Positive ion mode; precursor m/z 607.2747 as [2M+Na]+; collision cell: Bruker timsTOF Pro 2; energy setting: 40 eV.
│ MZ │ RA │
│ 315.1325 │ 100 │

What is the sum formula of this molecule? C15H20N2O4
